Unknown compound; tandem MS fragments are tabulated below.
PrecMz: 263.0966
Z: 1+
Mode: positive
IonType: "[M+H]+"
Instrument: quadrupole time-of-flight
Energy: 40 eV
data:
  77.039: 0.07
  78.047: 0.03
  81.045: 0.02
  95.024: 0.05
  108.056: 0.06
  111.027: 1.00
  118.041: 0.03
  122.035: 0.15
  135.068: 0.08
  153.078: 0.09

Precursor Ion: C12H15N4OS+
Fragments: 153.078 C6H9N4O+; 122.035 C5H4N3O+; 111.027 C6H7S+
Formula: C12H14N4OS
Groups: amide, aniline nitrogen, thiophene, pyrimidine
Smiles: CC(c1cccs1)N(C)C(=O)c1cncnc1N
